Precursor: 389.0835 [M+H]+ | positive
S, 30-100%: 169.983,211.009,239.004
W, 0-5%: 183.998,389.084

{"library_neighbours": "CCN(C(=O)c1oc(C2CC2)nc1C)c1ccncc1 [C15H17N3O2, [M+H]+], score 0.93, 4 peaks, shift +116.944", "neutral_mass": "388.0761", "formula": "C18H17ClN4O2S", "fragments": "239.004 C10H8ClN2OS+, 211.009 C9H8ClN2S+, 169.983 C7H5ClNS+", "smiles": "CC(=O)Nc1ccc(NC(=O)CN(C)c2nc3c(Cl)cccc3s2)cc1", "instrument": "Orbitrap ID-X", "collision_energy": "NCE 20/30/60 merged"}
